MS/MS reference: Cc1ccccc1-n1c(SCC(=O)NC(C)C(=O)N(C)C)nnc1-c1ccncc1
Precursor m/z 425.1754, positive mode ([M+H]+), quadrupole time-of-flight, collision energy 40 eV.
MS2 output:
(105.0450,20) "C6H5N2+"
(106.0291,2)
(132.0562,28)
(157.0977,9) "C7H13N2O2+"
(160.0507,2)
(207.0920,5)
(235.0978,4) "C14H11N4+"
(269.0858,14) "C14H13N4S+"
(281.0855,12) "C15H13N4S+"
(309.0808,100) "C16H13N4OS+"
(311.0789,9)
(352.1231,84) "C18H18N5OS+"
(354.1223,8)
(425.1764,8) "C21H25N6O2S+"
